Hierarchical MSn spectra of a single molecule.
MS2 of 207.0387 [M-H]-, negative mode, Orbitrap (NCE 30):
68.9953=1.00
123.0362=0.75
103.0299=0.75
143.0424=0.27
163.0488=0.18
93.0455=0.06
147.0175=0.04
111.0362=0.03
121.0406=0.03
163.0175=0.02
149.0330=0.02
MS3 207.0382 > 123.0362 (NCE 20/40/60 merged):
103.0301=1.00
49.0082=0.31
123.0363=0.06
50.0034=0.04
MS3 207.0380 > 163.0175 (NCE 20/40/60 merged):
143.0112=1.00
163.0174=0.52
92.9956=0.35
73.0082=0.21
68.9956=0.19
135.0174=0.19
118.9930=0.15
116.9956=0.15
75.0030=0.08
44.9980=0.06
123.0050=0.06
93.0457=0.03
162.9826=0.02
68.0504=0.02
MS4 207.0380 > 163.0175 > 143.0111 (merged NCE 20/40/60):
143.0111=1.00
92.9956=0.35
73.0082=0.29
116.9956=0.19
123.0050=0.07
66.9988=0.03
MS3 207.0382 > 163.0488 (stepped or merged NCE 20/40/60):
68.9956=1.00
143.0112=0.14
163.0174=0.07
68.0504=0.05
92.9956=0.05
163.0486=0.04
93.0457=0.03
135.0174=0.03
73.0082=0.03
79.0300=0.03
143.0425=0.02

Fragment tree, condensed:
C7H6F3N2O2- -(CH2F2O2)-> C6H4FN2-
C7H6F3N2O2- -(CO2)-> C6H6F3N2-
- Top-ranked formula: C7H7F3N2O2
- Assigned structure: C(=O)(O)Cn1cc(C)c(C(F)(F)F)n1
